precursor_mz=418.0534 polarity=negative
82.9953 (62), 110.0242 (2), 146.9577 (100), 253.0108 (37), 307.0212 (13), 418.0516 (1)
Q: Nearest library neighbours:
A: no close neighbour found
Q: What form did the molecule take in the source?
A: [M-H]-
Q: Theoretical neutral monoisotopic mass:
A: 419.0610
Q: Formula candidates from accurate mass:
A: C18H17N3O5S2 (-0.7 ppm), C10H22Cl2F3N5OS2 (+2.8 ppm), C26H11ClFN3 (-4.5 ppm), C11H17F3N5O5PS (-8.0 ppm), C12H16ClF6NO6 (+8.7 ppm); 258 CHNOPSFCl formulas within 10 ppm
Q: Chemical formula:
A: C18H17N3O5S2
Q: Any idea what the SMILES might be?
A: O=C(CCNC(=O)c1ccoc1)Nc1ccccc1NS(=O)(=O)c1cccs1
Q: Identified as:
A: 3-[(furan-3-yl)formamido]-N-[2-(thiophene-2-sulfonamido)phenyl]propanamide
Q: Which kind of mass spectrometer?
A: Bruker timsTOF Pro 2
Q: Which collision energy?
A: 40 eV
Q: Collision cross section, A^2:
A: 189.6
